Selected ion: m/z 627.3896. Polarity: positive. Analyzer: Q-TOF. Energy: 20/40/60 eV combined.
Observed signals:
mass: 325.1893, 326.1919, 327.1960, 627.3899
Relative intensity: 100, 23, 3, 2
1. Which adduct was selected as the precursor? [2M+Na]+
2. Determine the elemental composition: C18H26N2O2
3. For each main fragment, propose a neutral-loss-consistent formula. 325.1893 C18H26N2NaO2+
